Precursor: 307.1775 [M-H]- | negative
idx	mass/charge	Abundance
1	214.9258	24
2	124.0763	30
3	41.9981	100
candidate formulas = C15H24N4O3 (-0.2 ppm), C13H26F2N4S (+0.5 ppm), C10H25ClN8O (+2.6 ppm), C9H25N8O2P (+3.1 ppm), C14H28O7 (+4.1 ppm); 7 CHNOPSFCl formulas within 5 ppm
formula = C15H24N4O3
smiles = CC(C)(C)n1cc(CNC(=O)NCC2CCC2)c(=O)[nH]c1=O
instrument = Orbitrap ID-X
collision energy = 60% (normalized)
